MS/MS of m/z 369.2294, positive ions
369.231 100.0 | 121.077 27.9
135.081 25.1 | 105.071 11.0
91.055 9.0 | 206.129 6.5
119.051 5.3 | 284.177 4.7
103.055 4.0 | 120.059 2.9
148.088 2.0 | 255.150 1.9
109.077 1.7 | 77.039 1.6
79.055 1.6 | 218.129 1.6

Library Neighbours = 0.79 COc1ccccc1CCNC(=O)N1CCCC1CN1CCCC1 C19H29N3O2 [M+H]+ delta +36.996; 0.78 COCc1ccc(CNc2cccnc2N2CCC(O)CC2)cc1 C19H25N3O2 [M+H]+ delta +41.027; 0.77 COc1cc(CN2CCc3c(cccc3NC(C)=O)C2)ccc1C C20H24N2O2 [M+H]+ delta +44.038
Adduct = [M+H]+
Neutral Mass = 368.2212
Formula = C21H28N4O2
Groups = amide, methoxy, tertiary amine, benzene ring, pyrrolidine, imidazole
Smiles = COCc1ccc(CN2CC(NC(=O)C3CC3)C(c3nccn3C)C2)cc1
Instrument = Bruker timsTOF Pro 2
Collision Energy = stepped 20/40/60 eV
Ccs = 194.7
